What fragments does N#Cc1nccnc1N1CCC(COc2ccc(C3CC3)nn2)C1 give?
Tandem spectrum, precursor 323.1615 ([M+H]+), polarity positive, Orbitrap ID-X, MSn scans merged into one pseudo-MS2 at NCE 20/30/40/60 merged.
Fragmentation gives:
- >30%: 170.071 187.098
- 5-30%: 52.018 55.054 79.029 89.038 94.040 97.040 116.049 133.051 137.071 143.060 144.055 159.066 160.087 171.066 227.129 323.161
- <5%: 63.023 169.063
